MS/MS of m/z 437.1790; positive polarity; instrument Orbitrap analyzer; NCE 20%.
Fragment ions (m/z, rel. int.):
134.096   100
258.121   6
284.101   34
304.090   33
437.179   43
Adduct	[M+H]+
Formula	C21H23F3N4O3
Fragments	304.090 C12H13F3N3O3+; 134.096 C9H12N+
Smiles	Cc1ccc(N2CC(C(=O)N3CCC(c4nnc(C(F)(F)F)o4)CC3)CC2=O)cc1C
